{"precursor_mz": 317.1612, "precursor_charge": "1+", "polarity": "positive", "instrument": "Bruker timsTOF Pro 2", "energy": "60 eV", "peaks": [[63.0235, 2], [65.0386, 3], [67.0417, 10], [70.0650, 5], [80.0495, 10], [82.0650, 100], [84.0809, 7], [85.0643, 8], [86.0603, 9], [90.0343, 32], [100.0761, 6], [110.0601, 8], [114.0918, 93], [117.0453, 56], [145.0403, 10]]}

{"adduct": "[M+H]+", "neutral_mass": "316.1535", "formula": "C16H20N4O3", "fragments": "117.0453 C7H5N2+; 114.0918 C6H12NO+; 82.0650 C5H8N+", "smiles": "CNC(=O)C1(COC)CCCN1C(=O)Cc1ccc(C#N)nc1"}
